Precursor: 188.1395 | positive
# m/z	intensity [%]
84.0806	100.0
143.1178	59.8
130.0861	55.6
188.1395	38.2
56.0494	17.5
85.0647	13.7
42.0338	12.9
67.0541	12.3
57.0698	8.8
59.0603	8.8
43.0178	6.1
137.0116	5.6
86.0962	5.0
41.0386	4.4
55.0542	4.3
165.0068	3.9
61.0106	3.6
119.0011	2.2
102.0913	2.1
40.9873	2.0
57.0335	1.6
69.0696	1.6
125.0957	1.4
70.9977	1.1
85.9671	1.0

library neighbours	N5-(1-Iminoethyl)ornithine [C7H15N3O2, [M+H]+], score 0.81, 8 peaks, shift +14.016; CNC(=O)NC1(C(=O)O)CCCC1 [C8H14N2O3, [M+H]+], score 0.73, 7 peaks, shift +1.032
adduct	[M+H]+
formula	C8H17N3O2
fragments	143.1178 C7H15N2O+; 130.0861 C6H12NO2+; 85.0647 C5H9O+; 84.0806 C5H10N+; 56.0494 C3H6N+
class	Amino acids, peptides, and analogues
groups	carboxylic acid, primary amine
name	(2S)-2-amino-6-(ethanimidoylamino)hexanoic acid
smiles	NC(C)=NCCCCC(N)C(=O)O
instrument	Orbitrap ID-X, MSn scans merged into one pseudo-MS2
collision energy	NCE 20/30/40/60 merged
